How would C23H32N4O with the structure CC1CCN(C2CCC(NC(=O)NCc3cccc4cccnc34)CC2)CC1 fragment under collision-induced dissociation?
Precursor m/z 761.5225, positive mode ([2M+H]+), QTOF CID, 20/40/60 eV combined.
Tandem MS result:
strong (>30%): 381.2652 [C23H33N4O+]
medium (5-30%): 185.0743 142.0665 [C10H8N+]
Ion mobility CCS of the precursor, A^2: 287.3
